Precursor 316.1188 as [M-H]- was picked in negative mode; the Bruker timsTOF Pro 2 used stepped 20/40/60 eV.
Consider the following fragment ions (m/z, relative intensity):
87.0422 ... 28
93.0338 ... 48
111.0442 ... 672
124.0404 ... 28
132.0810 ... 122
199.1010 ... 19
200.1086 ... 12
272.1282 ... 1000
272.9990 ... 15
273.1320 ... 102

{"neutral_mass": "317.1263", "precursor_ion": "C17H18NO5-", "fragments": "272.1282 C16H18NO3-, 132.0810 C9H10N-, 111.0442 C6H7O2-, 93.0338 C6H5O-", "neutral_losses": "CO2 (carbon dioxide) to 272.1282", "formula": "C17H19NO5", "rdbe": "9", "groups": "carboxylic acid, amide, methoxy, benzene ring, furan", "smiles": "COCc1ccc(C(=O)NC(C(=O)O)c2cccc(C)c2C)o1"}
